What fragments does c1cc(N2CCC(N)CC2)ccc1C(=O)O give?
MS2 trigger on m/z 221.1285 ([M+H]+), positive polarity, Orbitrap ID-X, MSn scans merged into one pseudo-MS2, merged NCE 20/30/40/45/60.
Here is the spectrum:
peak 55.0542 I=22 C4H7+; peak 65.0385 I=14 C5H5+;
peak 95.0491 I=3 C6H7O+; peak 118.0651 I=4 C8H8N+;
peak 121.0283 I=3 C7H5O2+; peak 130.0651 I=3 C9H8N+;
peak 148.0392 I=16 C8H6NO2+; peak 149.0345 I=5;
peak 150.0549 I=8 C8H8NO2+; peak 151.0501 I=5;
peak 160.1120 I=8 C11H14N+; peak 176.0707 I=15 C10H10NO2+;
peak 203.0927 I=3; peak 204.1019 I=100 C12H14NO2+;
peak 221.1284 I=5 C12H17N2O2+
